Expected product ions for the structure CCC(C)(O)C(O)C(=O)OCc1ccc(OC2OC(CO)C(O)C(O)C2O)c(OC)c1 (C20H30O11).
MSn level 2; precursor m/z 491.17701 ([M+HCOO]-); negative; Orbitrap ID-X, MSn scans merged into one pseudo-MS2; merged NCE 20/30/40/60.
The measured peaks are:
above 30% of base peak	147.06608 [C6H11O4-], 75.00862 [C2H3O3-]
5-30%	44.99785 [CHO2-], 72.99297 [C2HO3-], 56.99806 [C2HO2-]
below 5%	47.01369 [CH3O2-], 207.05006
